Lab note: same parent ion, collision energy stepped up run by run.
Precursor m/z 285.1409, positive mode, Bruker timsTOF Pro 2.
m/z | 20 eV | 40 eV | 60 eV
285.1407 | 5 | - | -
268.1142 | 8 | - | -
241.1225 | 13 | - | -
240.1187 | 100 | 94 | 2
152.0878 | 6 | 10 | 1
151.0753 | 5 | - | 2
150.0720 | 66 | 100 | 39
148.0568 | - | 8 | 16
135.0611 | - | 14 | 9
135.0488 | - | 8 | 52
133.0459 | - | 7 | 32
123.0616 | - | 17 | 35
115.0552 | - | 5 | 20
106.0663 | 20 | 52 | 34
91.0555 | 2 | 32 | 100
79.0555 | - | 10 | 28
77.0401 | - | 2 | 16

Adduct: [M+H]+
Fragments: 240.1187 C16H15FN+; 152.0878 C9H11FN+; 150.0720 C9H9FN+; 148.0568 C9H7FN+; 135.0611 C9H8F+; 135.0488 C8H6FN+; 133.0459 C9H6F+; 123.0616 C8H8F+
Formula: C17H17FN2O
Smiles: NC(C(=O)N1CCc2ccc(F)cc2C1)c1ccccc1
